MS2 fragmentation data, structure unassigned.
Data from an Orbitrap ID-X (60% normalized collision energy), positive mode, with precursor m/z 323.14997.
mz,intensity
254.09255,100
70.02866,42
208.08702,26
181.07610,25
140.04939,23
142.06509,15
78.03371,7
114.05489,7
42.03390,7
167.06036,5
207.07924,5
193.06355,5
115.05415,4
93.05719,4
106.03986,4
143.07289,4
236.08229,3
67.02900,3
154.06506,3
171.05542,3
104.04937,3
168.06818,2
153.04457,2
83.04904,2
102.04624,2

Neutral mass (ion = [M+H]+): 323.14997 - 1.0073 = 322.1427 Da.
At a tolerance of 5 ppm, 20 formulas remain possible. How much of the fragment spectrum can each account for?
C18H18N4O2 -0.9 ppm, 100%
C9H20FN8O2P -1.2 ppm, 95%
C11H15FN10O +3.9 ppm, 64%
Highest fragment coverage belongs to C18H18N4O2, which deviates by -0.9 ppm and has RDBE 12.
Diagnostic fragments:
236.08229 C14H10N3O+, loss of morpholine (C4H9NO)
208.08702 C13H10N3+, loss of C5H9NO2
114.05489 C5H8NO2+, loss of C13H11N3
78.03371 C5H4N+, loss of C13H15N3O2
70.02866 C3H4NO+, loss of C15H15N3O
42.03390 C2H4N+, loss of C16H15N3O2
Structural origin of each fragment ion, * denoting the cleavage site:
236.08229 *C(=O)c1cc2nc(-c3ccccc3)cc(C)n2n1
208.08702 *c1cc2nc(-c3ccccc3)cc(C)n2n1
114.05489 *C(=O)N1CCOCC1
Structure: Cc1cc(-c2ccccc2)nc2cc(C(=O)N3CCOCC3)nn12 (C18H18N4O2).
